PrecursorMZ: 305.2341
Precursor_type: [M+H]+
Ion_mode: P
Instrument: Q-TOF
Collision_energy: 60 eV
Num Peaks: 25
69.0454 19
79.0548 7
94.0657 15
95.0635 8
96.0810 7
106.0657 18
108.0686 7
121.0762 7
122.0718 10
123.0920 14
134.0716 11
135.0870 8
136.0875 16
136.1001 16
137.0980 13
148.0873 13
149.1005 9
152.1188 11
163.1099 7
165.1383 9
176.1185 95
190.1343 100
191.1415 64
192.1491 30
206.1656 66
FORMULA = C17H28N4O
SMILES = CC(C)C(Nc1ccnc(C(C)(C)C)n1)C(=O)N1CCCC1
